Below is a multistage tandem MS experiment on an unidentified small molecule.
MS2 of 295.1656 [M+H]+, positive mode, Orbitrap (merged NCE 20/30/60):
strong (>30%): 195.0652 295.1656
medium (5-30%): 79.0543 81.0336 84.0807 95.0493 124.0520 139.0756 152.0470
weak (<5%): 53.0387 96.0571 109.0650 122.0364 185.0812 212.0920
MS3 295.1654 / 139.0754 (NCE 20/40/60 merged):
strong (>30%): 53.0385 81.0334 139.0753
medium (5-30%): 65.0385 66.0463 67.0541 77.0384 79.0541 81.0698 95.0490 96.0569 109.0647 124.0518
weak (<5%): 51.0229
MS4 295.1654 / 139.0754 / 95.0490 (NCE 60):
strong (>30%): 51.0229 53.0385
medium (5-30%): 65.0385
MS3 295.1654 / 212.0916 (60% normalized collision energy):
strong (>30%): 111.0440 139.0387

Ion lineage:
C15H23N2O4+, minus C7H12N2O2 gives C8H11O2+, minus C2H4O gives C6H7O+
C15H23N2O4+, minus C5H9N gives C10H14NO4+
Formula: C15H22N2O4
Class: Benzenoids > Phenol ethers > Anisoles
Smiles: COc1cc(C(=O)NC2CCCNC2)cc(OC)c1OC
Name: troxipide
